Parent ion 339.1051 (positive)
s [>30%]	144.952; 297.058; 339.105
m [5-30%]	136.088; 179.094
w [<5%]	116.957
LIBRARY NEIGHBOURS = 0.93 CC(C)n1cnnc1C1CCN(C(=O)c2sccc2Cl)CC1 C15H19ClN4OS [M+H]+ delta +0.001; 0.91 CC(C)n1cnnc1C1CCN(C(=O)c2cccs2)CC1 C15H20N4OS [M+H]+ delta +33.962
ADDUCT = [M+H]+
NEUTRAL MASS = 338.0968
CANDIDATE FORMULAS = C8H10F4N10O (+0.9 ppm), C15H19ClN4OS (+3.0 ppm), C9H21ClF2N4O3S (-3.8 ppm), C11H9F3N10 (+4.3 ppm), C8H16ClFN10S (+7.6 ppm); 86 CHNOPSFCl formulas within 10 ppm
FORMULA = C15H19ClN4OS
FRAGMENTS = 297.058 C12H14ClN4OS+, 144.952 C5H2ClOS+, 136.088 C7H10N3+
NAME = 1-(3-chlorothiophene-2-carbonyl)-3-[4-(propan-2-yl)-4H-1,2,4-triazol-3-yl]piperidine
SMILES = CC(C)n1cnnc1C1CCCN(C(=O)c2sccc2Cl)C1
INSTRUMENT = Bruker timsTOF Pro 2
COLLISION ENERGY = 20/40/60 eV combined
CCS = 175.0
